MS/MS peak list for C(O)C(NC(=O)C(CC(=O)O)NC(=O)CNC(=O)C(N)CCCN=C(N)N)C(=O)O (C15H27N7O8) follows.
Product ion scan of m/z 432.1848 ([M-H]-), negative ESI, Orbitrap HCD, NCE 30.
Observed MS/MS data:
peak(414.1729, 12) C15H24N7O7-; peak(370.1815, 2); peak(368.1626, 100); peak(229.1411, 49) C8H17N6O2-; peak(212.1147, 2) C8H14N5O2-; peak(211.1309, 3) C8H15N6O-; peak(188.0325, 4); peak(187.1197, 6); peak(184.0246, 29) C7H6NO5-; peak(154.0144, 3) C6H4NO4-; peak(140.0350, 9) C6H6NO3-; peak(96.0452, 3) C5H6NO-
